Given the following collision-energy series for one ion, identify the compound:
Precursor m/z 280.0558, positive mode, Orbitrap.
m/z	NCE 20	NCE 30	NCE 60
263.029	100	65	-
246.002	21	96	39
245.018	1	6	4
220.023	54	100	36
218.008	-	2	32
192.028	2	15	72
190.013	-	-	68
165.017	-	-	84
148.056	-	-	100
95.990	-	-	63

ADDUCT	[M+H]+
FRAGMENTS	263.029 C12H8FN2O2S+; 246.002 C12H5FNO2S+; 220.023 C11H7FNOS+; 218.008 C11H5FNOS+; 192.028 C10H7FNS+; 190.013 C10H5FNS+; 95.990 C4H2NS+
FORMULA	C12H10FN3O2S
SMILES	C(N)(=O)c1cc(-c2ccc(F)cc2)sc1NC(N)=O
NAME	TPCA-1
